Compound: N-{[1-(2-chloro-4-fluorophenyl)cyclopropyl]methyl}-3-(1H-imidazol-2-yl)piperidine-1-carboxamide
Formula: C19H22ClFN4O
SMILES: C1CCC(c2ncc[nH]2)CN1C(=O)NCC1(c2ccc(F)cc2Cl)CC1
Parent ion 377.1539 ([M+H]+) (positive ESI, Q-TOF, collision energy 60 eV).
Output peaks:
81.046 = 65 | 95.061 = 42 | 121.077 = 54 | 122.084 = 42 | 123.092 = 66
133.077 = 28 | 135.092 = 62 | 178.098 = 100 = C9H12N3O+
